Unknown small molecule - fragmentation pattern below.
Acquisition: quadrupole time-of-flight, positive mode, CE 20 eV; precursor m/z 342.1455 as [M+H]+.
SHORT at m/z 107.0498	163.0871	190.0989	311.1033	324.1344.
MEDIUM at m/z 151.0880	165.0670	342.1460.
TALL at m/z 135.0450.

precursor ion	C18H20N3O4+
formula	C18H19N3O4
groups	amide; methoxy; benzene ring; pyrrolidine
smiles	CNC(=O)c1ncoc1C1C2CC1N(C(=O)c1cccc(OC)c1)C2
